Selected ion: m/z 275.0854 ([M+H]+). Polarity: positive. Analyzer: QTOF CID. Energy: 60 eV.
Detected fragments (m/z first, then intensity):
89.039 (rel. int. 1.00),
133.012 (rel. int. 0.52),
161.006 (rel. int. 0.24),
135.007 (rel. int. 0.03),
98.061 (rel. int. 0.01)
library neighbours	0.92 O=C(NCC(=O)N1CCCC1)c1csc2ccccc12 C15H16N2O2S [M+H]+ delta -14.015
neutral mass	274.0776
formula	C14H14N2O2S
fragments	161.006 C9H5OS+, 133.012 C8H5S+
smiles	CN1CCC(NC(=O)c2cc3ccccc3s2)C1=O
